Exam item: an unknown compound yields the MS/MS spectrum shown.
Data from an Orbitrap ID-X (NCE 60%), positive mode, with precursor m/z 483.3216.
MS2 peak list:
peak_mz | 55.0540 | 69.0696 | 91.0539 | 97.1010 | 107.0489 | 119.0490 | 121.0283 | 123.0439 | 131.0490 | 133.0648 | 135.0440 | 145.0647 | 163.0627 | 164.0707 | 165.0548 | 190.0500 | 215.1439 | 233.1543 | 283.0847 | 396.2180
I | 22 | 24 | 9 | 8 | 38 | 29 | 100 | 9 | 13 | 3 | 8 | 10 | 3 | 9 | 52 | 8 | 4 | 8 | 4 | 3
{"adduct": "[M]+", "formula": "C29H43N2O4+", "class": "Anilides", "groups": "ester; amide; quaternary ammonium; benzene ring; long alkyl chain", "smiles": "CCCCCCCCOc1ccccc1C(=O)Nc1ccc(C(=O)OCC[N+](C)(CC)CC)cc1", "name": "Otilonium"}
